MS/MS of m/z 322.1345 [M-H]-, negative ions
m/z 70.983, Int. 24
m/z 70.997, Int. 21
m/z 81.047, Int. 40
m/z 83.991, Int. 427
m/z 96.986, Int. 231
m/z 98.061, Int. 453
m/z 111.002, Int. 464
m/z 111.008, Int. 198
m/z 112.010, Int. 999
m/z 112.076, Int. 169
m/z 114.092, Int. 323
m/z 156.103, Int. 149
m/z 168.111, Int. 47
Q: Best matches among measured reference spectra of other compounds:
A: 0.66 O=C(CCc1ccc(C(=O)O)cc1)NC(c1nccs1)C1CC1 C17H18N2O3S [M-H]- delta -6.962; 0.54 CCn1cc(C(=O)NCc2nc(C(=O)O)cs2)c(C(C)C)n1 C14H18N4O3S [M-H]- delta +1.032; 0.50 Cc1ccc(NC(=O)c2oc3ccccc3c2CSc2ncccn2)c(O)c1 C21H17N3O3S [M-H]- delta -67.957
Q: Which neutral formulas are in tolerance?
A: C14H21N5O2S (+0.6 ppm), C13H25NO6S (+4.7 ppm), C19H18FN3O (-5.0 ppm), C10H21N5O7 (-7.2 ppm); 35 CHNOPSFCl formulas within 10 ppm
Q: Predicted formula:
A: C14H21N5O2S
Q: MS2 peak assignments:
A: 156.103 C8H14NO2-; 114.092 C6H12NO-; 112.076 C6H10NO-; 98.061 C5H8NO-; 81.047 C4H5N2-
Q: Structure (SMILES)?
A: n12cc(C)nc1sc(NCCC(=O)N1CC(C)OC(C)C1)n2
Q: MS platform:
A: Bruker timsTOF Pro 2
Q: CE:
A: 60 eV
Q: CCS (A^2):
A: 177.4
